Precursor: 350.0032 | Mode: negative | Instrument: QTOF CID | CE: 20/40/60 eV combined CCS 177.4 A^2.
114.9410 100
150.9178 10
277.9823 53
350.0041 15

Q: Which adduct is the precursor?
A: [M-H]-
Q: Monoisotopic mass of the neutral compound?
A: 351.0099
Q: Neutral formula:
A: C13H15Cl2NO4S
Q: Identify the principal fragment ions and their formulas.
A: 277.9823 C10H10Cl2NO2S-, 150.9178 C4HCl2S-, 114.9410 C4ClS-
Q: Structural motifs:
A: carboxylic acid, amide, thiophene, aryl chloride
Q: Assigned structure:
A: O=C(O)CCN(C(=O)c1cc(Cl)sc1Cl)C1CCOCC1
